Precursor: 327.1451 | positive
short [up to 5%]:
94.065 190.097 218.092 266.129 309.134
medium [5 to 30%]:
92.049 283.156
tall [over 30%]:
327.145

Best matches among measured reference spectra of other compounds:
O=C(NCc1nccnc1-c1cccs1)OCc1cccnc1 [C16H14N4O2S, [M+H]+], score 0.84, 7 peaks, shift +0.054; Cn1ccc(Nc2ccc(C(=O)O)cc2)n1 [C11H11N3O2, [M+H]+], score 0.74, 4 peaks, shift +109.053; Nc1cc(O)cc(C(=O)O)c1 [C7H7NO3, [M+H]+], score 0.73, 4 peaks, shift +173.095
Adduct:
[M+H]+
Elemental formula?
C17H18N4O3
Identify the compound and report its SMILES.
N(Cc1ccnc(N2CCCC2=O)c1)C(=O)OCc1cccnc1
Instrument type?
Orbitrap ID-X
Which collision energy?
NCE 20
